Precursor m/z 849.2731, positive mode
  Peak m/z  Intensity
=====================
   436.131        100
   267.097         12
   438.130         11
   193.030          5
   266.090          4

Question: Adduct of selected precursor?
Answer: [2M+Na]+
Question: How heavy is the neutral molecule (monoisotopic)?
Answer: 413.1409
Question: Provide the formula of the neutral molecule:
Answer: C21H23N3O4S
Question: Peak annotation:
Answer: 266.090 C13H13N3NaO2+
Question: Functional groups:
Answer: sulfone; methoxy; benzene ring; pyridine
Question: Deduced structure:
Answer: COc1cc(-c2noc(C3(S(=O)(=O)c4cc(C)ccc4C)CCCC3)n2)ccn1
Question: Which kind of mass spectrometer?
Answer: Bruker timsTOF Pro 2
Question: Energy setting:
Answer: 20/40/60 eV combined
Question: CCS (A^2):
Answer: 275.6
